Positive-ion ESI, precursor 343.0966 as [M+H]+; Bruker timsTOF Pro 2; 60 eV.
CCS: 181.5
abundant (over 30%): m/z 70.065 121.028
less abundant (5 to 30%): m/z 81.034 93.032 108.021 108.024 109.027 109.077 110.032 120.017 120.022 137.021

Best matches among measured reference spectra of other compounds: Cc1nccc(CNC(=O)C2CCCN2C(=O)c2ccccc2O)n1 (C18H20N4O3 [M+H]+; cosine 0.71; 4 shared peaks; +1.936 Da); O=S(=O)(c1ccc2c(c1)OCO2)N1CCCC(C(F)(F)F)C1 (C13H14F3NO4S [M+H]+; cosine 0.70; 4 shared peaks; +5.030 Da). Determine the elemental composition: C14H18N2O6S. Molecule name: methyl 2-(carbamoylmethoxy)-5-(pyrrolidine-1-sulfonyl)benzoate. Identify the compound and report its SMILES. COC(=O)c1cc(S(=O)(=O)N2CCCC2)ccc1OCC(N)=O.
